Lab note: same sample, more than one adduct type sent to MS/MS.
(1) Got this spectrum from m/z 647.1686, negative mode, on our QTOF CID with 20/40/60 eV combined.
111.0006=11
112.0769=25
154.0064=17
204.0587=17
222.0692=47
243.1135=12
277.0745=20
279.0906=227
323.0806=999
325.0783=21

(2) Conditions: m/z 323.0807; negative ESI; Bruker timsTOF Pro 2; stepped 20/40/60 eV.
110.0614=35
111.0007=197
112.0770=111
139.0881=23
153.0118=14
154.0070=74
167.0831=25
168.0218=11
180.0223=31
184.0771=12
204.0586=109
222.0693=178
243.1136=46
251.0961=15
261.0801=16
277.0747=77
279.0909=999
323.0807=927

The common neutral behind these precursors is 324.0879 from 647.1686 as [2M-H]-, 324.0880 from 323.0807 as [M-H]-.
Predicted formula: C15H17ClN2O4. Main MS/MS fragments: from the [2M-H]- precursor, 323.0806 C15H16ClN2O4-; 279.0906 C14H16ClN2O2-; 222.0692 C12H13ClNO-. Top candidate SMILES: CNC(=O)C1CCC(C(=O)O)N(C(=O)c2ccc(Cl)cc2)C1. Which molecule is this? (2S,5S)-1-(4-chlorobenzoyl)-5-(methylcarbamoyl)piperidine-2-carboxylic acid.
